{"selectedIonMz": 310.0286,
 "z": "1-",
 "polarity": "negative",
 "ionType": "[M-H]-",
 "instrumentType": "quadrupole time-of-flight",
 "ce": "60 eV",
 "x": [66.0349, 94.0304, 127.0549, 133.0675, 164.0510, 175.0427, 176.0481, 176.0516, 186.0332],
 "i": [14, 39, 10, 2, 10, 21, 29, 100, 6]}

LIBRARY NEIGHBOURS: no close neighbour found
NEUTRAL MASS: 311.0361
CANDIDATE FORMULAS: C14H11ClFNO4 (-0.6 ppm), C10H12F3N3OS2 (-4.9 ppm), C11H11ClN5O2P (+6.4 ppm), C12H8ClF2N5O (-8.6 ppm); 71 CHNOPSFCl formulas within 10 ppm
FORMULA: C14H11ClFNO4
FRAGMENTS: 66.0349 C4H4N-
GROUPS: carboxylic acid, amide, benzene ring, furan, aryl fluoride, aryl chloride
SMILES: Cc1cc(C(=O)NCc2ccc(C(=O)O)o2)c(Cl)cc1F
NAME: 5-{[(2-chloro-4-fluoro-5-methylphenyl)formamido]methyl}furan-2-carboxylic acid
